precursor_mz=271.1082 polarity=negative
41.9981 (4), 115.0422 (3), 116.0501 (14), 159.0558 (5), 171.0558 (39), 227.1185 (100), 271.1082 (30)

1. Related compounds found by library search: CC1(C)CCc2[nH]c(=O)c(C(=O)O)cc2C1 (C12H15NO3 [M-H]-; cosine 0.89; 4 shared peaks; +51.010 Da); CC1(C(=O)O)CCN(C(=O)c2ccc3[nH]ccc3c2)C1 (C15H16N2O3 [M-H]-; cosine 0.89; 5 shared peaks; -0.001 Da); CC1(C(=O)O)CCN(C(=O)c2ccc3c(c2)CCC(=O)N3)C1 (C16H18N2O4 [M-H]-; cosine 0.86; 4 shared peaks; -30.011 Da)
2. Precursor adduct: [M-H]-
3. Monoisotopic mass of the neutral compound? 272.1161
4. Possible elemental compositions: C12H20ClF3O (0.0 ppm), C15H16N2O3 (-2.3 ppm), C15H19ClF2 (+4.2 ppm); 12 CHNOPSFCl formulas within 5 ppm
5. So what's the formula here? C15H16N2O3
6. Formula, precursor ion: C15H15N2O3-
7. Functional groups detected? carboxylic acid; amide; benzene ring; indole; pyrrolidine
8. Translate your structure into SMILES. O=C(O)CC1CCCN1C(=O)c1ccc2cc[nH]c2c1
9. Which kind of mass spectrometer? Orbitrap ID-X
10. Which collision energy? stepped or merged NCE 20/30/60
